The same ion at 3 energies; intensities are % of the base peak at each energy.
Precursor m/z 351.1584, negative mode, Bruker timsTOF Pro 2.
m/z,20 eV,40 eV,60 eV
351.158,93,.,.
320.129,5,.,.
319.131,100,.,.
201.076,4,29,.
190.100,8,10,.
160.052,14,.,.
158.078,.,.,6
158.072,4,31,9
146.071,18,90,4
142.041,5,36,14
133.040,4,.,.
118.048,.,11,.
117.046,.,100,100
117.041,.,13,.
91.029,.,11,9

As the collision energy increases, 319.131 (C17H15N6O-) gives way to 117.046 (C7H5N2-) as the dominant ion.
What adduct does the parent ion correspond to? [M-H]-. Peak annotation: 319.131 C17H15N6O-, 201.076 C10H9N4O-, 160.052 C8H6N3O-, 158.072 C9H8N3-, 146.071 C8H8N3-, 142.041 C8H4N3-, 117.046 C7H5N2-, 91.029 C5H3N2-. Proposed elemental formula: C18H20N6O2. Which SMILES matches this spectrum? COC1CC(c2nc(C3CC3)n[nH]2)N(C(=O)c2cccc3nccn23)C1.
